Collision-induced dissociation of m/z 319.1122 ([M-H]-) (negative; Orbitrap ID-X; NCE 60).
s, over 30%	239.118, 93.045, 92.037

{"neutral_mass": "320.1195", "candidate_formulas": "C16H20N2O3S (0.0 ppm), C11H23F2O6P (-1.7 ppm), C13H24ClF3OS (+2.0 ppm); 29 CHNOPSFCl formulas within 5 ppm", "formula": "C16H20N2O3S", "name": "5-tert-butyl-2-methoxy-N-pyridin-3-ylbenzenesulfonamide", "smiles": "COc1ccc(C(C)(C)C)cc1S(=O)(=O)Nc1cccnc1"}
